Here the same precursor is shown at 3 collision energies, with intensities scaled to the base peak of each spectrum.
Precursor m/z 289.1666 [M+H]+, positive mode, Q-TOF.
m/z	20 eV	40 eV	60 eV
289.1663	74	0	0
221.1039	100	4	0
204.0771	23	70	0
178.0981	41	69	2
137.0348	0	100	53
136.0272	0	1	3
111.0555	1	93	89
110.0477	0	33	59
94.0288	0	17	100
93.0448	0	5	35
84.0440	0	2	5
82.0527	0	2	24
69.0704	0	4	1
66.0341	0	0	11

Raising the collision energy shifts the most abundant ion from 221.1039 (C10H13N4O2+) to 94.0288 (C5H4NO+).
MS2 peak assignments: 221.1039 C10H13N4O2+, 204.0771 C10H10N3O2+, 178.0981 C9H12N3O+, 137.0348 C6H5N2O2+, 111.0555 C5H7N2O+, 110.0477 C5H6N2O+, 94.0288 C5H4NO+, 93.0448 C5H5N2+
Give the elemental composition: C15H20N4O2
Any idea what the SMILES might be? C1(C)(NC(=O)Nc2ncccc2OCCCC#N)CCC1
